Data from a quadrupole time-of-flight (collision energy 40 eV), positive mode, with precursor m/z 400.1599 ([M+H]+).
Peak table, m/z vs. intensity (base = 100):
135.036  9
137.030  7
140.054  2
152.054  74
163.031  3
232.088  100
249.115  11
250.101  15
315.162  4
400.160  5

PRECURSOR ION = C20H23FN5OS+
FRAGMENTS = 315.162 C17H20FN4O+; 249.115 C12H14FN4O+; 232.088 C12H11FN3O+
FORMULA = C20H22FN5OS
RDBE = 12
SMILES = CCCc1nc(C(=O)N2CCCC(c3nccs3)C2)nn1-c1ccccc1F
